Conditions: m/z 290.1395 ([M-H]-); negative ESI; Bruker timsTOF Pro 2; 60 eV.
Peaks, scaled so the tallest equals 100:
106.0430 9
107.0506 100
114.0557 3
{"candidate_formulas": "C16H21NO4 (-1.0 ppm), C13H22FNO5 (-4.9 ppm), C14H20F3NO2 (+7.4 ppm); 17 CHNOPSFCl formulas within 10 ppm", "formula": "C16H21NO4", "rdbe": "7", "smiles": "c1ccc(C)c(OCCCC(=O)N2CCC(C(=O)O)C2)c1", "name": "1-[4-(2-methylphenoxy)butanoyl]pyrrolidine-3-carboxylic acid"}
